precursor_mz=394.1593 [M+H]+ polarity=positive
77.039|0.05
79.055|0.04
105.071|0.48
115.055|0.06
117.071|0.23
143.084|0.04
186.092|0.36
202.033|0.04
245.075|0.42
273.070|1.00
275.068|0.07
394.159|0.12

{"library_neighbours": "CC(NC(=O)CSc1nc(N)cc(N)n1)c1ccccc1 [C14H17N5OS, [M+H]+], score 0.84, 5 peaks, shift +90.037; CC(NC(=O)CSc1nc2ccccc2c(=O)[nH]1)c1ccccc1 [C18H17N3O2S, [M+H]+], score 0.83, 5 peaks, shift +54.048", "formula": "C22H23N3O2S", "smiles": "Cc1c(-c2ccccc2)[nH]c(SC(C)C(=O)NC(C)c2ccccc2)nc1=O", "instrument": "Bruker timsTOF Pro 2", "collision_energy": "20/40/60 eV combined", "ccs": "195.3"}
